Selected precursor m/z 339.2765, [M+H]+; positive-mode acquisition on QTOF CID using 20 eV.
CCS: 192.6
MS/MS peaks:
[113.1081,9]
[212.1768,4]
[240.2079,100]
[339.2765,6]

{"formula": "C18H34N4O2", "smiles": "CC(C(=O)N1CCCCCC1)N1CCN(C(=O)NC(C)(C)C)CC1"}
